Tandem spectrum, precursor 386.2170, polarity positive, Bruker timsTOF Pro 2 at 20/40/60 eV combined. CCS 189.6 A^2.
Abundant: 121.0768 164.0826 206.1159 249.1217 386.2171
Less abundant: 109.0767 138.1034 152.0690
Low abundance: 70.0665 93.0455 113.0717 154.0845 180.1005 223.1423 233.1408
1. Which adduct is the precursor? [M+H]+
2. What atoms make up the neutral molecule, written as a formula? C18H26F3N5O
3. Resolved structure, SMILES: Cc1cncc(CCNC(=O)NC2CC(N3CCC(C(F)(F)F)CC3)C2)n1
